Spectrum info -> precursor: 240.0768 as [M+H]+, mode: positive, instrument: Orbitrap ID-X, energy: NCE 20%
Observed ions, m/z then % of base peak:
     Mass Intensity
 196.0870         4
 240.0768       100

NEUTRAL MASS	239.0695
CANDIDATE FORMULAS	C13H9N3O2 (+0.2 ppm), C5H11ClFN7O (-1.0 ppm), C7H15Cl2N5 (-3.9 ppm), C10H10FN3O3 (-4.6 ppm); 7 CHNOPSFCl formulas within 5 ppm
FORMULA	C13H9N3O2
FRAGMENTS	196.0870 C12H10N3+
NEUTRAL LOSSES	CO2 (carbon dioxide) to 196.0870
SMILES	c1cnc2cc(C(=O)O)nn2c1-c1ccccc1
